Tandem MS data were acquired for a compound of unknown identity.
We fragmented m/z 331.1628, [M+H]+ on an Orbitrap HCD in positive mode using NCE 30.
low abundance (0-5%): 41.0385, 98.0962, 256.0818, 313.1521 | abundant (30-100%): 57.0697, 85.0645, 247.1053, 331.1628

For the [M+H]+ case the neutral comes to 331.1628 - 1.0073 = 330.1555 Da.
formula_candidates=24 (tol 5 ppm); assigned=C16H21F3N2O2; error=0.0 ppm; rdbe=6
Diagnostic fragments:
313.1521 C16H20F3N2O+, loss of water (H2O)
256.0818 C12H11F3N2O+, loss of C4H11O
247.1053 C11H14F3N2O+, loss of C5H8O
85.0645 C5H9O+, loss of C11H13F3N2O
57.0697 C4H9+, loss of C12H13F3N2O2; butyl cation
Give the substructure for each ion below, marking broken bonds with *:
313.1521 *CCN(CC*)c1ccc(C(F)(F)F)cc1NC(=O)CC(C)C
256.0818 *N(*)c1ccc(C(F)(F)F)cc1NC(=O)CC(C)C
247.1053 *Nc1cc(C(F)(F)F)ccc1N1CCOCC1
85.0645 *C(=O)CC(C)C
This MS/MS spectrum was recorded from CC(C)CC(=O)Nc1cc(C(F)(F)F)ccc1N1CCOCC1, which has the formula C16H21F3N2O2.
